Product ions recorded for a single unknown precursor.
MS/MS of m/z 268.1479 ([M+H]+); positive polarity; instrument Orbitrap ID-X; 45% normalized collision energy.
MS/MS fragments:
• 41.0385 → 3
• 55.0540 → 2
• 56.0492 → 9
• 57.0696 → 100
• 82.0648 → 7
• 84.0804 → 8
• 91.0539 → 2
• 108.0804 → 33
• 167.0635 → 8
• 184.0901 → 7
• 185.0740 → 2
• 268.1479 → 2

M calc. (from [M+H]+): 268.1479 - 1.0073 = 267.1406 Da
Filtering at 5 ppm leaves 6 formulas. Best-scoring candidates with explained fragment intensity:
C13H21N3OS +0.3 ppm, 100%
C11H23FNO3P +2.5 ppm, 80%
C8H16F3N7 -4.9 ppm, 89%
Discriminating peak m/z 167.0635: C13H21N3OS explains as C8H11N2S+; C8H16F3N7 has no candidate.
On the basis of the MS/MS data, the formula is C13H21N3OS (+0.3 ppm; 5 rings and double bonds).
Fragment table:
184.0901 C8H14N3S+, loss of C5H8O
167.0635 C8H11N2S+, loss of C5H11NO
84.0804 C5H10N+, loss of C8H12N2OS; tetrahydropyridinium (piperidine type)
82.0648 C5H8N+, loss of C8H14N2OS
57.0696 C4H9+, loss of C9H13N3OS; butyl cation
56.0492 C3H6N+, loss of C10H16N2OS
Explained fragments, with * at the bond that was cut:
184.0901 *Nc1ncc(C2CCNCC2)s1
167.0635 *c1ncc(C2CCNCC2)s1
84.0804 *C1CCNCC1
82.0648 *C1CCNCC1
Annotation: CC(C)(C)C(=O)Nc1ncc(C2CCNCC2)s1, C13H21N3OS
